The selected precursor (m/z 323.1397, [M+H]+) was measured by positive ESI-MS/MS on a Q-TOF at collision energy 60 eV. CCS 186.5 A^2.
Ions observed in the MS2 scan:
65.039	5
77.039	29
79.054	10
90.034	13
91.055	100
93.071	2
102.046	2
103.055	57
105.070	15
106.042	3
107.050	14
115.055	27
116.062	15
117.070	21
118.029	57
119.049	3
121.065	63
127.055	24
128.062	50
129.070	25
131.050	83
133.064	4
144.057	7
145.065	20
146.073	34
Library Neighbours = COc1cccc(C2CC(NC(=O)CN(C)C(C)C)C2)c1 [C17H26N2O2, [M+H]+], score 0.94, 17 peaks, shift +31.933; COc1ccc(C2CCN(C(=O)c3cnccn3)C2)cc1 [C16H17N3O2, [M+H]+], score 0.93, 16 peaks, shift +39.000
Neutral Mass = 322.1317
Formula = C19H18N2O3
Precursor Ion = C19H19N2O3+
Diagnostic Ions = 91.055 = benzyl/tropylium; 77.039 = phenyl
Smiles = COc1cccc(C2CC(NC(=O)c3nccc4occc34)C2)c1
